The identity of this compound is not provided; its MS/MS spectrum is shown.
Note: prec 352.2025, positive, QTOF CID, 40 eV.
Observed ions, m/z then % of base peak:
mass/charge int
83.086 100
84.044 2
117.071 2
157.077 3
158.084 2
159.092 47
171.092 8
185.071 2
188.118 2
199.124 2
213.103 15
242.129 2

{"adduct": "[M+H]+", "neutral_mass": "351.1947", "precursor_ion": "C21H26N3O2+", "fragments": "213.103 C13H13N2O+; 171.092 C11H11N2+; 159.092 C10H11N2+; 83.086 C6H11+", "formula": "C21H25N3O2", "rdbe": "11", "groups": "amide; benzene ring", "smiles": "C1CCCC(C(=O)N2CC(c3nc(-c4ccc5c(c4)CCC5)no3)C2)C1"}
